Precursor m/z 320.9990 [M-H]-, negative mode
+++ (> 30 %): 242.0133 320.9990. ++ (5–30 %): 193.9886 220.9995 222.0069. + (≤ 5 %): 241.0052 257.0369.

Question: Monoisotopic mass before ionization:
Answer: 322.0058
Question: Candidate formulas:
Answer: C8H6Cl2F2N8 (+0.7 ppm), C11H9F3N2O2S2 (+1.6 ppm), C9F6N6O (+7.8 ppm), C13H8ClFN4OS (-8.9 ppm); 102 CHNOPSFCl formulas within 10 ppm
Question: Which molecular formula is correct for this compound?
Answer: C11H9F3N2O2S2
Question: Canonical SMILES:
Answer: c1(NS(C)(=O)=O)ncc(Cc2ccc(F)c(F)c2F)s1
Question: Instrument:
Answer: Bruker timsTOF Pro 2
Question: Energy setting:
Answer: 20 eV
Question: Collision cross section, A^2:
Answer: 167.9
